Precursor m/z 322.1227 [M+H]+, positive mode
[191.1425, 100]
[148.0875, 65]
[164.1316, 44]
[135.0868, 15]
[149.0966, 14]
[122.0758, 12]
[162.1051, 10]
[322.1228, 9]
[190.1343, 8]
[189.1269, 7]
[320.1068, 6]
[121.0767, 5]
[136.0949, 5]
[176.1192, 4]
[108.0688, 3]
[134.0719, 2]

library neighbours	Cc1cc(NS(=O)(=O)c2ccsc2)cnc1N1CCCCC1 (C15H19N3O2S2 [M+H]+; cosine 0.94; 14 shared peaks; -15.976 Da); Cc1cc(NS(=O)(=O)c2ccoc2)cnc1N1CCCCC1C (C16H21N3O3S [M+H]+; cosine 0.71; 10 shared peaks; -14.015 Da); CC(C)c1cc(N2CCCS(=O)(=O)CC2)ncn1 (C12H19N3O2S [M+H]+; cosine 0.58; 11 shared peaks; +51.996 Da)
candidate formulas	C15H19N3O3S (+2.2 ppm), C11H23F3NO2PS (+4.7 ppm), C11H19N3O8 (-5.6 ppm), C16H20NO4P (+7.6 ppm), C9H19ClF3N5O2 (-7.8 ppm); 53 CHNOPSFCl formulas within 10 ppm
formula	C15H19N3O3S
fragments	190.1343 C11H16N3+; 164.1316 C10H16N2+; 148.0875 C8H10N3+
smiles	Cc1cc(NS(=O)(=O)c2ccoc2)cnc1N1CCCCC1
instrument	Bruker timsTOF Pro 2
collision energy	40 eV
ccs	177.1
